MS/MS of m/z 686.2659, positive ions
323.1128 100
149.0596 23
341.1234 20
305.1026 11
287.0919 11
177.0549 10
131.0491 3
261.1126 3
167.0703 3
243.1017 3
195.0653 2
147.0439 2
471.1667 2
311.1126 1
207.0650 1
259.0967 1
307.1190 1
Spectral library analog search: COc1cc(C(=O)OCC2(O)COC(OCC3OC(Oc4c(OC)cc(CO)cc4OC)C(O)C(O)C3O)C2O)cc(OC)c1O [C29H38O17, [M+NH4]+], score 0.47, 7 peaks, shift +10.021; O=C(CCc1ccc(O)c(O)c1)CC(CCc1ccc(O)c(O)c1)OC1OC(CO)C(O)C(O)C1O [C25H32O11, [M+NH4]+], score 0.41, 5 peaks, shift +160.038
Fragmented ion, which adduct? [M+NH4]+
Monoisotopic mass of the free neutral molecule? 668.2316
Predicted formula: C31H40O16
Peak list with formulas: 341.1234 C16H21O8+; 323.1128 C16H19O7+; 305.1026 C16H17O6+; 287.0919 C16H15O5+; 149.0596 C9H9O2+
Functional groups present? ester; phenol; alcohol; methoxy; glycoside; benzene ring
Structure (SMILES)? c1(O)cc(C=CC(=O)OC2C(C)OC(OC3C=C(CO)C4C(OC5OC(CO)C(O)C(O)C5O)OC=CC34)C(O)C2O)ccc1OC
Substance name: Scropheanoside I
Instrument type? Orbitrap ID-X
CE: NCE 15
